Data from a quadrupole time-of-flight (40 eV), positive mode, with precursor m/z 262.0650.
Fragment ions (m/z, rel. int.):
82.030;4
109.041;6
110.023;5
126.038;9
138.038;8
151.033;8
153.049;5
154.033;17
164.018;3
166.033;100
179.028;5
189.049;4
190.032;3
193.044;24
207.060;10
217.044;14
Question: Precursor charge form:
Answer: [M+H]+
Question: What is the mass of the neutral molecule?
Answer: 261.0572
Question: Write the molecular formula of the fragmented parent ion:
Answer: C12H12N3O2S+
Question: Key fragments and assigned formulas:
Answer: 193.044 C9H9N2OS+, 179.028 C8H7N2OS+, 153.049 C7H9N2S+, 151.033 C7H7N2S+, 82.030 C4H4NO+
Question: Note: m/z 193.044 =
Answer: C9H9N2OS+
Question: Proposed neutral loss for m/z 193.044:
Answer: C3H3NO
Question: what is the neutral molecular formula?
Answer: C12H11N3O2S
Question: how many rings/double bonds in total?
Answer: 9
Question: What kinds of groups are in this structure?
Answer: thiophene, pyrimidine
Question: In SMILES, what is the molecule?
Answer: Cc1sc2nc(Cc3ccon3)[nH]c(=O)c2c1C
